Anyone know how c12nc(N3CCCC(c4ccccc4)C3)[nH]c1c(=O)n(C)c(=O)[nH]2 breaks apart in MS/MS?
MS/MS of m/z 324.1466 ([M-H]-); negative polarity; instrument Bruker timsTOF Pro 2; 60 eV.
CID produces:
192.053 / 100, 135.031 / 47, 136.039 / 43, 179.045 / 43, 204.052 / 39, 218.068 / 20, 190.038 / 19, 191.059 / 17, 147.032 / 13, 133.015 / 11, 165.042 / 10, 122.023 / 9, 123.030 / 6, 121.016 / 6, 108.021 / 5, 161.048 / 5
Collision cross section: 183.0
